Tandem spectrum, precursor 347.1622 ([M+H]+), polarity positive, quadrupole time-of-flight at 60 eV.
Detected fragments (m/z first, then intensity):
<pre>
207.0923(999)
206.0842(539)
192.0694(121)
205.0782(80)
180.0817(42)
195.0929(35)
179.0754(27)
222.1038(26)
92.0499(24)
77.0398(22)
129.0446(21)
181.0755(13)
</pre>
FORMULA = C19H18N6O
SMILES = O=C(CCn1cncn1)NCc1ccc(-c2nc3ccccc3[nH]2)cc1
